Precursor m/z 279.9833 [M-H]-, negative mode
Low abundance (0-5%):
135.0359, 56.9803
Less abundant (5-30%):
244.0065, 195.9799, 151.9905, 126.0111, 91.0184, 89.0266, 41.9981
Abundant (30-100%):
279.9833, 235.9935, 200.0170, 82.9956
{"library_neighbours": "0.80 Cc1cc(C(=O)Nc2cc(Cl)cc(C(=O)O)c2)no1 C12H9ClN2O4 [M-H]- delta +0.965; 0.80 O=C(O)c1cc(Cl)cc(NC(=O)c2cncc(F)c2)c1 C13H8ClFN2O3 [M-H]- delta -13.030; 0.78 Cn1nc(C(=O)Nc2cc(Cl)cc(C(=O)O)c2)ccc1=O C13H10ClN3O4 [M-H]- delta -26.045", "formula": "C12H8ClNO3S", "fragments": "244.0065 C12H6NO3S-, 235.9935 C11H7ClNOS-, 200.0170 C11H6NOS-, 89.0266 C6H3N-, 82.9956 C4H3S-", "neutral_losses": "ClH (hydrogen chloride) to 244.0065; CO2 (carbon dioxide) to 235.9935", "groups": "carboxylic acid, amide, benzene ring, thiophene, aryl chloride", "smiles": "O=C(O)c1ccc(Cl)c(NC(=O)c2cccs2)c1", "name": "4-chloro-3-(thiophene-2-amido)benzoic acid", "instrument": "Orbitrap ID-X", "collision_energy": "stepped or merged NCE 20/30/60"}
